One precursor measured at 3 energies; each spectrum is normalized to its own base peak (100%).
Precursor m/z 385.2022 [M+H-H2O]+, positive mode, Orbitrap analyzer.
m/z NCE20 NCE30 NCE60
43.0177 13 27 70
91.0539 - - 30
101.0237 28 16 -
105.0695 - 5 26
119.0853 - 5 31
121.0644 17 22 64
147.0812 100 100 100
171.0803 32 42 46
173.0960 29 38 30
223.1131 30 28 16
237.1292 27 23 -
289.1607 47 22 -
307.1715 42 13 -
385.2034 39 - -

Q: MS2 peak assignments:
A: 307.1715 C21H23O2+, 289.1607 C21H21O+, 237.1292 C17H17O+, 223.1131 C16H15O+, 173.0960 C12H13O+, 171.0803 C12H11O+, 147.0812 C10H11O+, 121.0644 C8H9O+
Q: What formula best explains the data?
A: C23H30O6
Q: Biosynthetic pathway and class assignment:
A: Terpenoids / Steroids
Q: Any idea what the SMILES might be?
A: CC(=O)OCC(=O)C1(O)CCC2C3CCC4=CC(=O)C=CC4(C)C3C(O)CC21C
Q: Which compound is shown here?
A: prednisolone acetate
Q: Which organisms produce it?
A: Rehmannia glutinosa
